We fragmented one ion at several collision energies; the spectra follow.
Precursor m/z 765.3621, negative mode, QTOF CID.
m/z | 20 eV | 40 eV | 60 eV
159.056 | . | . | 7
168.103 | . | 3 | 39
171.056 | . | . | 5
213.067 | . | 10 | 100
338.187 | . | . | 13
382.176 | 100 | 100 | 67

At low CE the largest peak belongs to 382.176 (C21H24N3O4-); by high CE, 213.067 (C12H9N2O2-) is largest.
Adduct: [2M-H]-
Fragments: 382.176 C21H24N3O4-; 338.187 C20H24N3O2-; 213.067 C12H9N2O2-; 168.103 C9H14NO2-
Formula: C21H25N3O4
Smiles: O=C(O)C1CC2CCCCC2N1C(=O)CCCc1nc2ccccc2c(=O)[nH]1
